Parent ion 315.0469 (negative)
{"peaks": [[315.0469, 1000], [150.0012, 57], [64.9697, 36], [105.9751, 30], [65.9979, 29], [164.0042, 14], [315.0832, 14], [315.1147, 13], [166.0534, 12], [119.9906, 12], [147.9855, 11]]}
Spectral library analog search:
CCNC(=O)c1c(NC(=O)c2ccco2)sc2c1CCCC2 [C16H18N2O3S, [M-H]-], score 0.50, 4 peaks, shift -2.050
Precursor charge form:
[M-H]-
Monoisotopic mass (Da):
316.0551
Deduce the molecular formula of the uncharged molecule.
C12H16N2O4S2
Assign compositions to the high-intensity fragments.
150.0012 C7H4NOS-; 64.9697 HO2S-
Unsaturation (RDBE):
6
Connectivity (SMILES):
N(CCCOCC)S(=O)(=O)c1cc(-c2ccno2)cs1
Instrument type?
Orbitrap ID-X
CE:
20% (normalized)
